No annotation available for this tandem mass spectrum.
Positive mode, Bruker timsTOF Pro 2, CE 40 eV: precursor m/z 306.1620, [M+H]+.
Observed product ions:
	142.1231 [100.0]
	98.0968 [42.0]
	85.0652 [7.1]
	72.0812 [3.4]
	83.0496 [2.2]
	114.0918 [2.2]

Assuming [M+H]+, what neutral mass results? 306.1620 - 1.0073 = 305.1547 Da.
20 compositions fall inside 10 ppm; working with C16H20FN3O2 (+2.5 ppm; RDBE 8).
Top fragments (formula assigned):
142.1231 C8H16NO+, loss of C8H5FN2O
98.0968 C6H12N+, loss of C10H9FN2O2
85.0652 C5H9O+, loss of C11H12FN3O
72.0812 C4H10N+, loss of C12H11FN2O2
Answer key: ethyl({[3-(2-fluorophenyl)-1,2,4-oxadiazol-5-yl]methyl})[(oxolan-2-yl)methyl]amine (C16H20FN3O2); SMILES CCN(Cc1nc(-c2ccccc2F)no1)CC1CCCO1
Other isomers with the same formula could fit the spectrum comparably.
